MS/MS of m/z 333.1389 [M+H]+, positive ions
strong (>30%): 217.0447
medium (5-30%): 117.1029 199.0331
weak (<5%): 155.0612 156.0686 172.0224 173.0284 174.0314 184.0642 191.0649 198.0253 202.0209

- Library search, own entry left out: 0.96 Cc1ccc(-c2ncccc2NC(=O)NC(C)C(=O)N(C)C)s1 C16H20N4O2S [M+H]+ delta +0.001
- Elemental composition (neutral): C16H20N4O2S
- Best-matching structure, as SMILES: Cc1cc(-c2ncccc2NC(=O)NC(C)C(=O)N(C)C)cs1
- Instrument: Bruker timsTOF Pro 2
- Collision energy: stepped 20/40/60 eV
- Collision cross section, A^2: 183.1
